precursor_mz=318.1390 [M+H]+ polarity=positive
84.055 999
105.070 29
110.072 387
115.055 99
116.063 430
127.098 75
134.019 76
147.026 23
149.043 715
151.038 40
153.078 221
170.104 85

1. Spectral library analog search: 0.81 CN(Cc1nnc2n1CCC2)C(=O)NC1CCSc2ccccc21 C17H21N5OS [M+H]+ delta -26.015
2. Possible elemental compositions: C9H18F3N5O4 (+2.0 ppm), C15H19N5OS (+2.2 ppm), C13H24N3O2PS (-3.0 ppm), C12H15N9O2 (-9.9 ppm); 41 CHNOPSFCl formulas within 10 ppm
3. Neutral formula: C15H19N5OS
4. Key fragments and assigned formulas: 149.043 C9H9S+, 116.063 C9H8+, 84.055 C3H6N3+
5. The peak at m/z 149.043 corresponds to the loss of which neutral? C6H11N5O
6. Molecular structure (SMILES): c1nnc(C(C)NC(=O)NC2CCSc3ccccc32)n1C
7. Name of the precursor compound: 1-(3,4-dihydro-2H-1-benzothiopyran-4-yl)-3-[1-(4-methyl-4H-1,2,4-triazol-3-yl)ethyl]urea
8. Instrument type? Bruker timsTOF Pro 2
9. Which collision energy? 40 eV
10. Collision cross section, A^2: 170.1
